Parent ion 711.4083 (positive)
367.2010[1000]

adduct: [2M+Na]+
neutral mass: 344.2100
formula: C20H28N2O3
instrument: Bruker timsTOF Pro 2
collision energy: 20 eV
ccs: 273.4
